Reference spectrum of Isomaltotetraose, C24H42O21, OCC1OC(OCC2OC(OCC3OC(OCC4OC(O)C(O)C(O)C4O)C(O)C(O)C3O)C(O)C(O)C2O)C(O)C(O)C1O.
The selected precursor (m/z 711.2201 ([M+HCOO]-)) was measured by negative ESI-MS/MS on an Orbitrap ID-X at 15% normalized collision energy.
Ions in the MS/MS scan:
m/z (Th)	rel_int	label
341.1076	0.11	C12H21O11-
413.1312	0.06	C15H25O13-
443.1396	0.26	C16H27O14-
503.1602	1.00	C18H31O16-
545.1711	0.87	C20H33O17-
575.1818	0.11	C21H35O18-
605.1910	0.32	C22H37O19-
665.2136	0.15	C24H41O21-
